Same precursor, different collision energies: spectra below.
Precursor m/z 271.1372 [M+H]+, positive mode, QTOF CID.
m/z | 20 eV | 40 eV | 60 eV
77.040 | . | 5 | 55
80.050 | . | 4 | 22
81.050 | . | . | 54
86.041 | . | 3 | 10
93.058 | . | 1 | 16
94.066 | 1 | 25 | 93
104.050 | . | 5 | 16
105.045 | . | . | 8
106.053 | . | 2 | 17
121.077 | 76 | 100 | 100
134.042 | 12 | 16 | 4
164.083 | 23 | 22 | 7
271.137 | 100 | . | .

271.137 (C12H17F2N4O+) dominates at low energy and 121.077 (C7H9N2+) at high energy.
{"formula": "C12H16F2N4O", "smiles": "C1(NC(=O)N2CCC(F)(F)C2)CCc2[nH]ncc2C1"}
